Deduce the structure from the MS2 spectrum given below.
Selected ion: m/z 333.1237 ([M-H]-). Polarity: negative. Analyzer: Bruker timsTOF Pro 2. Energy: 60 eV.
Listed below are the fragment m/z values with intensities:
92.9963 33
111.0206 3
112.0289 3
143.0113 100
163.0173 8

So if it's [M-H]-, the molecule itself is 333.1237 + 1.0073 = 334.1310 Da.
The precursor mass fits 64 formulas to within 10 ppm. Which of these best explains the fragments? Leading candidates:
C12H22N4O5S -0.3 ppm, 100%
C14H19N6O2P +0.8 ppm, 100%
C15H18F4N2O2 +1.6 ppm, 100%
Fragment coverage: C15H18F4N2O2 equals C12H22N4O5S. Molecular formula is C15H18F4N2O2 (+1.6 ppm, RDBE 6).
Diagnostic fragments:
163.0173 C7H3F4-, loss of C8H14N2O2
143.0113 C7H2F3-, loss of C8H15FN2O2
112.0289 C4H4N2O2-, loss of C11H13F4
Fragmentation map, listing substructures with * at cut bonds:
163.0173 *c1cc(C(F)(F)F)ccc1F
112.0289 *C(=O)NC(*)(C)C(N)=O
Compound: CC(C)CC(C)(NC(=O)c1cc(C(F)(F)F)ccc1F)C(N)=O; Formula: C15H18F4N2O2
